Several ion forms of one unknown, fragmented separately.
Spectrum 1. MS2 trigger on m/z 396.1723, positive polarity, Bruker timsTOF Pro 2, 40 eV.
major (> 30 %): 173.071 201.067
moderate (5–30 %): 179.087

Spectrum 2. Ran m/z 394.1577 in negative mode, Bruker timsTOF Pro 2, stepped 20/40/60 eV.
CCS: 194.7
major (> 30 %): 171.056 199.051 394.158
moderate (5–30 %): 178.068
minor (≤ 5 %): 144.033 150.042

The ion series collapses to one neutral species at 395.1650 from 396.1723 as [M+H]+, 395.1650 from 394.1577 as [M-H]-.
{"formula": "C22H22FN3O3", "fragments": "from the [M-H]- precursor, 199.051 C11H7N2O2-; 178.068 C10H9FNO-; 171.056 C10H7N2O-", "smiles": "COc1ccc(C2CCCN2C(=O)CCc2nc3ccccc3c(=O)[nH]2)cc1F"}
